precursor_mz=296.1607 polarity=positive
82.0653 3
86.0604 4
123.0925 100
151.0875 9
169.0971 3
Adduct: [M+H]+
Candidate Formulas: C14H21N3O4 (+0.7 ppm), C15H22FN3S (+5.3 ppm), C14H21F4NO (-8.5 ppm), C10H17N9O2 (+9.8 ppm); 20 CHNOPSFCl formulas within 10 ppm
Formula: C14H21N3O4
Fragments: 151.0875 C8H11N2O+; 123.0925 C7H11N2+; 86.0604 C4H8NO+
Rdbe: 6
Groups: carboxylic acid, amide, morpholine, pyrazole
Smiles: Cc1nn(C)c(C)c1CC(=O)N1CCOCC1CC(=O)O
Instrument: Bruker timsTOF Pro 2
Collision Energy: 40 eV
Ccs: 168.8
